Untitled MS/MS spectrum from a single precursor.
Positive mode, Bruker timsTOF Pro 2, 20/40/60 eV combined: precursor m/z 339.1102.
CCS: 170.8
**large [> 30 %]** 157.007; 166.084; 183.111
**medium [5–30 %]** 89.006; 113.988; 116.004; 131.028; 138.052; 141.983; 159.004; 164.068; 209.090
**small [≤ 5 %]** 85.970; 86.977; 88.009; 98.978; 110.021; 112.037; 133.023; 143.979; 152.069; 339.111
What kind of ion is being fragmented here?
[M+H]+
Formula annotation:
C12H17F3N4O2S
Functional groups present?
methoxy; tertiary amine; urea; pyrrolidine; thiazole; trifluoromethyl
Structure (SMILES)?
COc1cnc(NC(=O)NCC2CCN(CC(F)(F)F)C2)s1
Name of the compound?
3-(5-methoxy-1,3-thiazol-2-yl)-1-{[1-(2,2,2-trifluoroethyl)pyrrolidin-3-yl]methyl}urea
